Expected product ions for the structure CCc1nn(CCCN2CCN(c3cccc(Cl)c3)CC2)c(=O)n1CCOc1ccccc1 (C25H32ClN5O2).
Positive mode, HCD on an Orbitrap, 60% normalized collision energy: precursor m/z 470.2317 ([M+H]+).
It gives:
LARGE, over 30%: 56.0494 [C3H6N+]	83.0602 [C4H7N2+]	180.1134 [C9H14N3O+]	190.0865	246.1244 [C13H16N3O2+]
MEDIUM, 5 to 30%: 93.0697 [C7H9+]	121.0647 [C8H9O+]	126.0661 [C5H8N3O+]	140.0819 [C6H10N3O+]	153.0897	154.0975 [C7H12N3O+]	181.1212	274.1561
SMALL, up to 5%: 91.0538 [C7H7+]	138.1026 [C7H12N3+]	152.0823 [C7H10N3O+]
